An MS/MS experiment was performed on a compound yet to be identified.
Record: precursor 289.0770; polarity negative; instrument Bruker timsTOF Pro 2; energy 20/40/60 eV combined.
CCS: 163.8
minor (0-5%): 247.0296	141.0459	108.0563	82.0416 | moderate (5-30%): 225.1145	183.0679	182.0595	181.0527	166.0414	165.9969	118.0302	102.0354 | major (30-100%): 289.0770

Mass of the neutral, [M-H]- basis: 289.0770 + 1.0073 = 290.0843 Da
47 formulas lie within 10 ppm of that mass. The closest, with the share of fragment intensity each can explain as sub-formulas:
C13H14N4O2S +1.8 ppm, 100%
C11H19N2O3PS -3.9 ppm, 97%
C12H19ClN2O2S -4.5 ppm, 90%
C14H15N2O3P +7.7 ppm, 88%
C13H14N4O2S (+1.8 ppm, RDBE 9) gives the best fit to the product ions.
Subformula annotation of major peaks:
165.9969 C7H4NO2S-, loss of C6H9N3
102.0354 C7H4N-, loss of C6H9N3O2S
82.0416 C3H4N3-, loss of C10H9NO2S
ID: CC(C)n1nccc1NS(=O)(=O)c1ccc(C#N)cc1  FORMULA: C13H14N4O2S
